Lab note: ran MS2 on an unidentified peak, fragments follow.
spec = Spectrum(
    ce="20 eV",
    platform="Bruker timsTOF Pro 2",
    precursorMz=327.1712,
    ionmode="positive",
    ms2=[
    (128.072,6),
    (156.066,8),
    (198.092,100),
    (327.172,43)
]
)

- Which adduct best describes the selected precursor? [M+H]+
- For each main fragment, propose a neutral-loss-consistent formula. 198.092 C13H12NO+; 156.066 C7H10NO3+; 128.072 C6H10NO2+
- Based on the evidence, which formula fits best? C19H22N2O3
- Note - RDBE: 10
- Groups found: carboxylic acid, amide, benzene ring, pyrrolidine
- Suggested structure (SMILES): c1ccc(C(=O)N2CCC(C)(C(=O)O)C2)n1CCc1ccccc1
